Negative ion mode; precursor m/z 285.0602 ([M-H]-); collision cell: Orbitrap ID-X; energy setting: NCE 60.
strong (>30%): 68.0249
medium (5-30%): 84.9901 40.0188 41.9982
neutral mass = 286.0678
formula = C11H9F3N4O2
fragments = 84.9901 CF3O-, 68.0249 C2H2N3-, 40.0188 C2H2N-
diagnostic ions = 41.9982 = cyanate
smiles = O=C(NCc1ccc(OC(F)(F)F)cc1)c1cn[nH]n1
